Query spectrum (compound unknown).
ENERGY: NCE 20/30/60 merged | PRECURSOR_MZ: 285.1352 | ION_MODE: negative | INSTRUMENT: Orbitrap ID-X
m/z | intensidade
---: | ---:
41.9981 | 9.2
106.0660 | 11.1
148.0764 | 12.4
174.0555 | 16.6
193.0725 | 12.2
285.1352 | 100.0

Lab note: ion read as [M-H]-, so M = 285.1352 + 1.0073 = 286.1425 Da.
Mass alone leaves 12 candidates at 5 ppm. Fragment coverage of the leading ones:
C10H19ClN8 +1.2 ppm, 85%
C15H18N4O2 -1.7 ppm, 100%
C7H20ClFN8O -2.7 ppm, 82%
C8H15FN10O +3.6 ppm, 53%
C8H18N10S -4.1 ppm, 65%
For C15H18N4O2, m/z 41.9981 corresponds to CNO-; C10H19ClN8 offers no such fragment.
Consensus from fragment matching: C15H18N4O2 (-1.7 ppm error, RDBE 9).
Explained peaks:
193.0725 C8H9N4O2-, loss of C7H8
174.0555 C10H8NO2-, loss of C5H9N3
148.0764 C9H10NO-, loss of C6H7N3O
106.0660 C7H8N-, loss of C8H9N3O2
41.9981 CNO-, loss of C14H17N3O; cyanate
Interpreted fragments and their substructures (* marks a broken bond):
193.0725 *C(=O)NCC(=O)NCc1ccn(C)n1
174.0555 *C(=O)CNC(=O)c1ccc(C)cc1
148.0764 *CNC(=O)c1ccc(C)cc1
Confirmed: Cc1ccc(C(=O)NCC(=O)NCc2ccn(C)n2)cc1 (C15H18N4O2).
